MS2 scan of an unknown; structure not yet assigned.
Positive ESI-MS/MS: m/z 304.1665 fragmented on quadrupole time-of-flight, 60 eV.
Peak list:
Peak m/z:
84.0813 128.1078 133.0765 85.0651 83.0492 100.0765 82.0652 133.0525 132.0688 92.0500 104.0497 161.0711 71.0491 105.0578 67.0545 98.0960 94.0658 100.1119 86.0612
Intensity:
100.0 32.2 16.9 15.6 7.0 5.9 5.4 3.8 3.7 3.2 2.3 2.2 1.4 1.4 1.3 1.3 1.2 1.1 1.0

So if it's [M+H]+, the molecule itself is 304.1665 - 1.0073 = 303.1592 Da.
21 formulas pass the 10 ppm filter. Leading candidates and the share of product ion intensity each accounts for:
C9H21N9OS +0.8 ppm, 99%
C16H21N3O3 +3.1 ppm, 100%
C10H22N7O2P +6.5 ppm, 100%
Tie-break: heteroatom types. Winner C16H21N3O3 (+3.1 ppm, RDBE 8); runner-up C10H22N7O2P needs more element kinds.
Peak-by-peak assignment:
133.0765 C8H9N2+, loss of C8H13NO3
128.1078 C7H14NO+, loss of C9H8N2O2
100.0765 C5H10NO+, loss of C11H12N2O2
85.0651 C5H9O+, loss of C11H13N3O2
84.0813 C5H10N+, loss of C11H12N2O3
83.0492 C5H7O+, loss of C11H15N3O2
82.0652 C5H8N+, loss of C11H14N2O3
Pieces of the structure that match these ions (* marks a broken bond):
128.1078 *CN(C)CC1CCCO1
100.0765 *N(*)CC1CCCO1
85.0651 *CC1CCCO1
83.0492 *CC1CCCO1
Correct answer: CN(CC(=O)N1CC(=O)Nc2ccccc21)CC1CCCO1 with formula C16H21N3O3
